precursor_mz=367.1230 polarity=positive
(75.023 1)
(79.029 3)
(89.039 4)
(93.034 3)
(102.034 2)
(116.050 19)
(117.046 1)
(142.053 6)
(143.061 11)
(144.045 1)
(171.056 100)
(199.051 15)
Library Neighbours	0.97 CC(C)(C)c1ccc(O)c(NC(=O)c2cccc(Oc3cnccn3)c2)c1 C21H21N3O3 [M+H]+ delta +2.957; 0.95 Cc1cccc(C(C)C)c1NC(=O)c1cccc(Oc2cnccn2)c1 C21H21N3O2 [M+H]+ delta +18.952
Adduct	[M+H]+
Formula	C19H18N4O2S
Smiles	O=C(c1cccc(Oc2cnccn2)c1)N1CCCCC1c1nccs1
Instrument	Bruker timsTOF Pro 2
Collision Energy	60 eV
Ccs	188.2
